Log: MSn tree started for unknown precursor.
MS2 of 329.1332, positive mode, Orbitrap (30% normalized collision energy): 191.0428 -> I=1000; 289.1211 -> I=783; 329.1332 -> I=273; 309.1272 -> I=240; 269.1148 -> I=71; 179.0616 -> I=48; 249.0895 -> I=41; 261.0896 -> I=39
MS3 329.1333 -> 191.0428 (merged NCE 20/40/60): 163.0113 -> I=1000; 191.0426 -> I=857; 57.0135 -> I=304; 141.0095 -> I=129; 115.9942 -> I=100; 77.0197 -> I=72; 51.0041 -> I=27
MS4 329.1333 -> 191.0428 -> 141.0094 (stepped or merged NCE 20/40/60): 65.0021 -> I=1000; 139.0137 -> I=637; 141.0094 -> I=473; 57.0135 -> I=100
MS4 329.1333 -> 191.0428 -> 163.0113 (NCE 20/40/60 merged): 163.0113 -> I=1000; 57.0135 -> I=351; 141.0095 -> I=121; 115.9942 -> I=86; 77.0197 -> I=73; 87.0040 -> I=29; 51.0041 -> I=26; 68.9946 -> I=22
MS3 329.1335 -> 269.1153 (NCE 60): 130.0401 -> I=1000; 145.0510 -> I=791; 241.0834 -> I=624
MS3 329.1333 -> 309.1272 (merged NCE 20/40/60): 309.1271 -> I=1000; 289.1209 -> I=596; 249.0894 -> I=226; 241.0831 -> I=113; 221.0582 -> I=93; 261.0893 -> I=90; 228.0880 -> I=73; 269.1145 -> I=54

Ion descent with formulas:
C13H16F3N6O+ -(C6H10N4)-> C7H6F3N2O+ -(C2H4)-> C5H2F3N2O+
C13H16F3N6O+ -(F3H3)-> C13H13N6O+
C13H16F3N6O+ -(FH)-> C13H15F2N6O+
Question: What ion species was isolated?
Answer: [M+H]+
Question: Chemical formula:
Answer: C13H15F3N6O
Question: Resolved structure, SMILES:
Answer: CCn1cc(C(=O)Nc2nnc(C)n2C2CC2)c(C(F)(F)F)n1
